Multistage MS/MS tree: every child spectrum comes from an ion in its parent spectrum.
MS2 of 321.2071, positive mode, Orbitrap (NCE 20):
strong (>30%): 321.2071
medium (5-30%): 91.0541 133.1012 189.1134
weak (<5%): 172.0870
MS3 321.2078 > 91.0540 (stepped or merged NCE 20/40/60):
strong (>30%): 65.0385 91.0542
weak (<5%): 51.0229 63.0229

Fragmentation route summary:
C20H25N4+ -(C13H18N4)-> C7H7+
{"adduct": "[M+H]+", "formula": "C20H24N4", "smiles": "Cc1nccn1-c1ncccc1CNC(c1ccccc1)C(C)C"}
